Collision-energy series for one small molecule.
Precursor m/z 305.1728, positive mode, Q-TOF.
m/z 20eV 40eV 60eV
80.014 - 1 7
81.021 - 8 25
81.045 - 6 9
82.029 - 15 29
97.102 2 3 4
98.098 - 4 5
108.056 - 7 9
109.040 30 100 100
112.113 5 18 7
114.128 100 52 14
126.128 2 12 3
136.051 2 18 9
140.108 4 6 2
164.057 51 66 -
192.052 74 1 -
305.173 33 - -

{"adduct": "[M+H]+", "fragments": "192.052 C7H6N5O2+; 164.057 C6H6N5O+; 126.128 C8H16N+; 114.128 C7H16N+; 112.113 C7H14N+; 82.029 C4H4NO+", "formula": "C14H20N6O2", "smiles": "CC1CC(C)CN(C(=O)Cn2nnc3c(cnn3C)c2=O)C1", "name": "3-[2-(3,5-dimethylpiperidin-1-yl)-2-oxoethyl]-7-methyl-3H,4H,7H-pyrazolo[3,4-d][1,2,3]triazin-4-one"}
